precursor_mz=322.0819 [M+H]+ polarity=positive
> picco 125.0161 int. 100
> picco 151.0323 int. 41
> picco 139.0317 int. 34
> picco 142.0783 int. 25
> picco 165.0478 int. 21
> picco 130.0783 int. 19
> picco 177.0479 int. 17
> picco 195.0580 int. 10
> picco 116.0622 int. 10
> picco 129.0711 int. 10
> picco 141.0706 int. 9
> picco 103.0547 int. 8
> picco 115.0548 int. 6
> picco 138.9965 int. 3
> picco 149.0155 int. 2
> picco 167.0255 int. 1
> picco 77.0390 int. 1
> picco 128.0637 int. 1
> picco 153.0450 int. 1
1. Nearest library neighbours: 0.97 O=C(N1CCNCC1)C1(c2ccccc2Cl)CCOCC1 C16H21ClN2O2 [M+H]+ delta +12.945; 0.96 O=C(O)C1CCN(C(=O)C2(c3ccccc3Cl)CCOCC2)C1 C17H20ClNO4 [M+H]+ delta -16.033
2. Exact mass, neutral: 321.0743
3. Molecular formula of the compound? C14H15ClF3NO2
4. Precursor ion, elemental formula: C14H16ClF3NO2+
5. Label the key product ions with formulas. 116.0622 C9H8+, 115.0548 C9H7+, 103.0547 C8H7+
6. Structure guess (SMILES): O=C(NCC(F)(F)F)C1(c2ccccc2Cl)CCOCC1
7. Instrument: Bruker timsTOF Pro 2
8. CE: 40 eV
9. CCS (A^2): 157.7
